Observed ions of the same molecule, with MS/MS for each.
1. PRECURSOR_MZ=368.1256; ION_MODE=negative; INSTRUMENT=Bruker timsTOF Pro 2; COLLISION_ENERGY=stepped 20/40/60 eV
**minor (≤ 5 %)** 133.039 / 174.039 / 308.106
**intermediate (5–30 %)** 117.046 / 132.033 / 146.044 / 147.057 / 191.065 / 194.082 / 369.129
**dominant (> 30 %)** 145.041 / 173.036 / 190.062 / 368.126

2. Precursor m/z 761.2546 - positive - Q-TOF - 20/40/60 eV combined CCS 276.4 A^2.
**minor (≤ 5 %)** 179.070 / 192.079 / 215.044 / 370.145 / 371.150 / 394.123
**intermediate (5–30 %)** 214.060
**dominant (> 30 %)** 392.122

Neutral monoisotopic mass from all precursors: 369.1329 from 368.1256 as [M-H]-, 369.1327 from 761.2546 as [2M+Na]+.
{"formula": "C19H19N3O5", "fragments": "from the [M-H]- precursor, 190.062 C9H8N3O2-, 173.036 C9H5N2O2-, 147.057 C8H7N2O-, 145.041 C8H5N2O-, 132.033 C7H4N2O-", "name": "3-(4-methoxyphenyl)-3-[2-(2-oxo-2,3-dihydro-1H-1,3-benzodiazol-1-yl)acetamido]propanoic acid", "smiles": "COc1ccc(C(CC(=O)O)NC(=O)Cn2c(=O)[nH]c3ccccc32)cc1"}
